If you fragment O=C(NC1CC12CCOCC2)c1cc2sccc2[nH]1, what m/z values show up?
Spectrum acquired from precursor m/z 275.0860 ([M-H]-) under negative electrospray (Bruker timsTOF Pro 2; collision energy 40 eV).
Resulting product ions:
122.007	999
121.000	416
148.994	302
176.005	105
147.003	89
165.013	79
275.087	55
90.035	20
CCS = 168.4
